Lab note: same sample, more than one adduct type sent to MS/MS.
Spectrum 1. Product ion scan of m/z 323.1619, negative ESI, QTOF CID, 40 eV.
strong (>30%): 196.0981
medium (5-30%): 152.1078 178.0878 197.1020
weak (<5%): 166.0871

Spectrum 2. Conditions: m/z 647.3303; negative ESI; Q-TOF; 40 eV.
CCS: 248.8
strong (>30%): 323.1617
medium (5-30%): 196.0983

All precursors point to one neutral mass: 324.1692 from 323.1619 as [M-H]-, 324.1688 from 647.3303 as [2M-H]-.
Anyone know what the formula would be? C16H24N2O5. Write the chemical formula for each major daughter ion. from the [M-H]- precursor, 196.0981 C10H14NO3-; 178.0878 C10H12NO2-; 166.0871 C9H12NO2-; 152.1078 C9H14NO-. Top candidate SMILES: O=C(O)CC1CN(C(=O)C2CC(=O)N(C3CCCC3)C2)CCO1.
